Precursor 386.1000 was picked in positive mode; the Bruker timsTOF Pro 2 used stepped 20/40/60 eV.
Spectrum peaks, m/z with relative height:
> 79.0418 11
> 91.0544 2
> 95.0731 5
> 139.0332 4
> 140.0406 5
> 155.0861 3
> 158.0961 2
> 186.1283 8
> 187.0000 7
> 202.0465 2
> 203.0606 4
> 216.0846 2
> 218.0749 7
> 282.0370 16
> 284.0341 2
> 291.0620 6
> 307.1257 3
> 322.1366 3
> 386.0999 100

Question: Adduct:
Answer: [M+H]+
Question: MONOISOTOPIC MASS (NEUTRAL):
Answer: 385.0919
Question: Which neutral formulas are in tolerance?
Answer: C11H21ClFN7OS2 (+1.5 ppm), C19H19N3O2S2 (+2.2 ppm), C11H20F5N3O2S2 (+2.6 ppm), C13H24ClN3O4S2 (+7.9 ppm), C30H11N (+9.3 ppm); 149 CHNOPSFCl formulas within 10 ppm
Question: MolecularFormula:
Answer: C19H19N3O2S2
Question: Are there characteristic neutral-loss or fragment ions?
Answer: 91.0544 = benzyl/tropylium
Question: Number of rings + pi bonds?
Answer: 12
Question: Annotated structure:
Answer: CN(c1nc2c(s1)CC(c1ccccc1)CC2)S(=O)(=O)c1cccnc1
